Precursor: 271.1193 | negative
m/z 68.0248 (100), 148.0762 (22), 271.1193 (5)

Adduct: [M-H]-
Formula: C14H16N4O2
Fragments: 148.0762 C9H10NO-; 68.0248 C2H2N3-
Rdbe: 9
Groups: amide; phenol; benzene ring
Smiles: CC(C(=O)N1CCCc2cccc(O)c21)n1cncn1
Instrument: Orbitrap ID-X
Collision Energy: NCE 20%
